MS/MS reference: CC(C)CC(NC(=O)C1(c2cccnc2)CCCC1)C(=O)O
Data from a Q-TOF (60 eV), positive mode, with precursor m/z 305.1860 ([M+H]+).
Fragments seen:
strong (>30%): 92.050 [C6H6N+] 118.066 [C8H8N+] 119.073 [C8H9N+] 146.097 [C10H12N+]
medium (5-30%): 79.042 [C5H5N+] 104.050 [C7H6N+] 106.066 [C7H8N+] 117.058 [C8H7N+] 130.066 [C9H8N+] 131.073 [C9H9N+] 132.081 [C9H10N+] 144.081 [C10H10N+]
weak (<5%): 91.055
